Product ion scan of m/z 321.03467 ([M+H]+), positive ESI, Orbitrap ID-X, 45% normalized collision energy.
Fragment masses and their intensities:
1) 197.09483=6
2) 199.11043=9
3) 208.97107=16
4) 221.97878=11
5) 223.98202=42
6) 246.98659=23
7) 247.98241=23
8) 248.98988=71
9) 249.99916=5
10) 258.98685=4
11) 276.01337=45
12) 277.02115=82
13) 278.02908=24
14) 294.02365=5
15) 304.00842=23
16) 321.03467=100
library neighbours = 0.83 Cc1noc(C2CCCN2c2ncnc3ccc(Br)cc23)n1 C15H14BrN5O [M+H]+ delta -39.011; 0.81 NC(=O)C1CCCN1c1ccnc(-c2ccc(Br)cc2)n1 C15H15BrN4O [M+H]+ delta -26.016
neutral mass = 320.0273
formula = C13H13BrN4O
neutral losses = H3N (ammonia) to 304.00842, CHNO (isocyanic acid) to 278.02908, CH3NO (formamide (or NH3 + CO)) to 276.01337
smiles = NC(=O)C1CCCN1c1ncnc2ccc(Br)cc12
